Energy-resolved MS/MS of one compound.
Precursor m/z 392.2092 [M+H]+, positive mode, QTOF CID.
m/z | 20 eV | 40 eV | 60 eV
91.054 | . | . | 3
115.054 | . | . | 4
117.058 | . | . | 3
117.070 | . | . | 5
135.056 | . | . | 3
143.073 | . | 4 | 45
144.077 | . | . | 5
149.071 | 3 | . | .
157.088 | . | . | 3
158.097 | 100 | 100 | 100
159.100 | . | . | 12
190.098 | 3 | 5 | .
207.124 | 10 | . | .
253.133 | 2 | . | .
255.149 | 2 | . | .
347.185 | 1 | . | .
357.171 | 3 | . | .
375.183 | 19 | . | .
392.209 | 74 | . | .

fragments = 375.183 C22H23N4O2+, 207.124 C10H15N4O+, 158.097 C11H12N+, 143.073 C10H9N+
formula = C22H25N5O2
smiles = CC(C(=O)N1CCN(c2ncccc2C(N)=O)CC1)c1cn(C)c2ccccc12
